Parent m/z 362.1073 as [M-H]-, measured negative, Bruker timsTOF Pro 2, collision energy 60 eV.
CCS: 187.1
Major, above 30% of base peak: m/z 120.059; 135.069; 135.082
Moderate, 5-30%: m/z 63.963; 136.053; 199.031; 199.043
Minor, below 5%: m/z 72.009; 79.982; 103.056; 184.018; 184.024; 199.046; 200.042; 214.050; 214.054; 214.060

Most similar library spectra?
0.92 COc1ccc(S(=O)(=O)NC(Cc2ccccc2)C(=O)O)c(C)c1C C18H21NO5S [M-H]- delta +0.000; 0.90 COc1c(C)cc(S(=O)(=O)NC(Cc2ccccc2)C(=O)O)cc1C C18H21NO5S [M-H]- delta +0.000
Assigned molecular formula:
C18H21NO5S
What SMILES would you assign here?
COc1cc(C)c(S(=O)(=O)NC(Cc2ccccc2)C(=O)O)cc1C
